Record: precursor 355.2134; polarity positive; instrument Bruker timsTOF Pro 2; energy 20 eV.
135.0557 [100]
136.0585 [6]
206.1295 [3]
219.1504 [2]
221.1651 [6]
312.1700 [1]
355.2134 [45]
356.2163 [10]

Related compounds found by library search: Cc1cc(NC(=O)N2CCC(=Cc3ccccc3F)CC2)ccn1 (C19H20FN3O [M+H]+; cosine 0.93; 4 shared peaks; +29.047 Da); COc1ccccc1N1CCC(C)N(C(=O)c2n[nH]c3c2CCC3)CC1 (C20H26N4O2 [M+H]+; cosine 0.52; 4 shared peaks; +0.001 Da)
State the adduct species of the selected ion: [M+H]+
Which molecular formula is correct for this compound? C20H26N4O2
Compound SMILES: c1nc(NC)ccc1C(=O)N1CCN(c2ccccc2OC)CCC1C
